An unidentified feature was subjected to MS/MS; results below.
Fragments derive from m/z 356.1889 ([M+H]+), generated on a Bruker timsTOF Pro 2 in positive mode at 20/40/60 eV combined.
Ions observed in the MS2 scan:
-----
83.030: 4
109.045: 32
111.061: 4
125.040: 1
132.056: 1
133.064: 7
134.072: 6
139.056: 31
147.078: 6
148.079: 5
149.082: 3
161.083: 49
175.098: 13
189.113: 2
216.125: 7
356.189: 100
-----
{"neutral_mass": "355.1808", "precursor_ion": "C19H23FN5O+", "fragments": "175.098 C9H11N4+; 139.056 C8H8FO+; 134.072 C7H8N3+; 133.064 C9H9O+; 109.045 C7H6F+", "diagnostic_ions": "109.045 = fluorobenzyl", "formula": "C19H22FN5O", "rdbe": "11", "groups": "methoxy, tertiary amine, aniline nitrogen, benzene ring, pyridine, piperazine, pyrazole", "smiles": "COc1ccc(F)cc1CN1CCN(c2ccnc3c2cnn3C)CC1"}
